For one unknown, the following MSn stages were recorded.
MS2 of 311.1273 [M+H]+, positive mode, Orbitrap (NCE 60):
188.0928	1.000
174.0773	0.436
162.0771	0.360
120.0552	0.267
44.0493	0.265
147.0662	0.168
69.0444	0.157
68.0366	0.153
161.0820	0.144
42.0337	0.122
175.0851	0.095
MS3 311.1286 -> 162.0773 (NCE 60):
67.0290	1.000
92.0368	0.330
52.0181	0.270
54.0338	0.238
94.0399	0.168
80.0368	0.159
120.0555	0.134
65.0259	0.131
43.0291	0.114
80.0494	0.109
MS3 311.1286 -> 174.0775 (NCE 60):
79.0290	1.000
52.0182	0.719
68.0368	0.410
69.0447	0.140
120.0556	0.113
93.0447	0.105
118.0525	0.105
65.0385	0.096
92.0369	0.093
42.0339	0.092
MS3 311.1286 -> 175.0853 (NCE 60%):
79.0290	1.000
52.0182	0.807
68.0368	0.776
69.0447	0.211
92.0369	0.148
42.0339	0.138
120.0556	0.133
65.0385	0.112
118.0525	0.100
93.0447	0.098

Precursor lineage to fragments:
C12H19N6O2S+ -(C5H11NO2S)-> C7H8N5+
C12H19N6O2S+ -(C4H11NO2S)-> C8H8N5+
C12H19N6O2S+ -(C4H10NO2S)-> C8H9N5+
1. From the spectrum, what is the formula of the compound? C12H18N6O2S
2. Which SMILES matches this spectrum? CCCS(=O)(=O)NCCNc1ccc(-n2cccn2)nn1
